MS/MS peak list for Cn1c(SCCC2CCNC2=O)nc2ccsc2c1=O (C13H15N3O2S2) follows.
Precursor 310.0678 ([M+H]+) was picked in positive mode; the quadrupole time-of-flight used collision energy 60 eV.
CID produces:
data = [(69.071,0.14),(84.081,0.15),(112.077,1.00),(165.011,0.04)]
